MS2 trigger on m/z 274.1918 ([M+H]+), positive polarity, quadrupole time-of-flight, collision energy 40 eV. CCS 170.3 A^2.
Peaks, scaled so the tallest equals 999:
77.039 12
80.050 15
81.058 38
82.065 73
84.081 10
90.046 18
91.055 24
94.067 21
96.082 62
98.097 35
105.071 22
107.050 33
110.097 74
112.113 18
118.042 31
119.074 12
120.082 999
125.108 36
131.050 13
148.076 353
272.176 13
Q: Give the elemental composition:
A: C16H23N3O
Q: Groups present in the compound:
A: amide; tertiary amine; benzene ring; pyrrolidine
Q: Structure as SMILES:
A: CNC(=O)c1ccc(CN2CC3CCN(C)C3C2)cc1
